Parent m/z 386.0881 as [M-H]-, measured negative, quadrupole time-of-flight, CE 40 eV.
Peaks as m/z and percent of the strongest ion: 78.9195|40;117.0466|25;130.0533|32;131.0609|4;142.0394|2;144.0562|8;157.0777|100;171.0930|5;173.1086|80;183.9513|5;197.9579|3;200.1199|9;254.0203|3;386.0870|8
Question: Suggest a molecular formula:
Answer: C19H22BrN3O
Question: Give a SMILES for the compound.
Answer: COc1ccc(Br)cc1CNC(c1nc2ccccc2[nH]1)C(C)C
